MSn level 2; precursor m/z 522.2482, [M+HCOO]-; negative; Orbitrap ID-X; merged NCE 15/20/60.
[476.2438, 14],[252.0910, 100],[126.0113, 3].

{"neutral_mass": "477.2507", "formula": "C24H36ClN5O3", "fragments": "476.2438 C24H35ClN5O3-, 252.0910 C12H15ClN3O-", "smiles": "CCC(CC)C(=O)N1CCC(NC(=O)N2CCN(CC(=O)Nc3ccccc3Cl)CC2)CC1"}
